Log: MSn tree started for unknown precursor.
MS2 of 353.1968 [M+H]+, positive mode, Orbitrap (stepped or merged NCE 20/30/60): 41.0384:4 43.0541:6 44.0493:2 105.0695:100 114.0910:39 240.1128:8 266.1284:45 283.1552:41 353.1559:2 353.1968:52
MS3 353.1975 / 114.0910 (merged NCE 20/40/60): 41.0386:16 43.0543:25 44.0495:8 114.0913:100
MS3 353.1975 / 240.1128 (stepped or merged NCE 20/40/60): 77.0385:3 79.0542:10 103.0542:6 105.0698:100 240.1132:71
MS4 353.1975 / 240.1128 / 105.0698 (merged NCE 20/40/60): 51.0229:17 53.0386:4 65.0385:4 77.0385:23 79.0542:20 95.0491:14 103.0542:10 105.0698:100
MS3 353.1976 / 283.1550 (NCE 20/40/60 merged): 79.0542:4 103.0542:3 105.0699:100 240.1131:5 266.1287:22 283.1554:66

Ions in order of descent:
C20H25N4O2+, minus C14H13N3O gives C6H12NO+
C20H25N4O2+, minus C6H11NO gives C14H14N3O+, minus C6H5N3O gives C8H9+
C20H25N4O2+, minus C4H6O gives C16H19N4O+
Question: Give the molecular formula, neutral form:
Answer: C20H24N4O2
Question: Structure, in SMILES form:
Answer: Cc1cccc(Cn2c(=O)n(CCNC(=O)C(C)C)c3ncccc32)c1
Question: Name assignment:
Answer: 2-METHYL-N-(2-{1-[(3-METHYLPHENYL)METHYL]-2-OXO-1H,2H,3H-IMIDAZO[4,5-B]PYRIDIN-3-YL}ETHYL)PROPANAMIDE
